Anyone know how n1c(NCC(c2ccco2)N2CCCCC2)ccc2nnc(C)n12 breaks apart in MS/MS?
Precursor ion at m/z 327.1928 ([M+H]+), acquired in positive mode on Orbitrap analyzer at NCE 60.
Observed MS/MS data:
high (above 30% of base peak)	80.0491, 65.0383, 86.0961, 135.0663, 81.0331, 214.1090, 79.0287, 93.0331
